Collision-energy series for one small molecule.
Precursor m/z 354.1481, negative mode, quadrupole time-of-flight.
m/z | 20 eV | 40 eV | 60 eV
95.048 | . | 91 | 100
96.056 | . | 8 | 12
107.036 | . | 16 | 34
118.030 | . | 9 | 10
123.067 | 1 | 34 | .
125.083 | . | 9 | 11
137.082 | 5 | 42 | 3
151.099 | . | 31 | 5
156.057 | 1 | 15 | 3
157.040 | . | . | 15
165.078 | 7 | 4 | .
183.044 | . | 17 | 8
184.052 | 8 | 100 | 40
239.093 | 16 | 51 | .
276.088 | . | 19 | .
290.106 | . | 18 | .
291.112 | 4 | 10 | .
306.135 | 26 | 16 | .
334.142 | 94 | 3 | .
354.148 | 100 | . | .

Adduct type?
[M-H]-
Label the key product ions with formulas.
334.142 C17H16N7O-, 291.112 C16H13N5O-, 290.106 C16H12N5O-, 276.088 C15H10N5O-, 239.093 C13H11N4O-, 184.052 C10H6N3O-, 156.057 C9H6N3-, 151.099 C7H11N4-
Top-ranked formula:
C17H18FN7O
Any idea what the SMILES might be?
n1nc(C)n2c1CN(C)C(C(=O)Nc1c[nH]nc1-c1ccccc1F)C2
Which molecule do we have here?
N-[3-(2-fluorophenyl)-1H-pyrazol-4-yl]-3,7-dimethyl-5H,6H,7H,8H-[1,2,4]triazolo[4,3-a]pyrazine-6-carboxamide
